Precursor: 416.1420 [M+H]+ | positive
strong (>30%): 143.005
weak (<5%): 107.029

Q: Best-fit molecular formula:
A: C23H23ClFNO3
Q: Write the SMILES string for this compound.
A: c1(COc2ccc(CNCC(O)c3ccccc3)cc2OC)c(F)cccc1Cl
Q: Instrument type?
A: Orbitrap ID-X
Q: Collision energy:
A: NCE 60
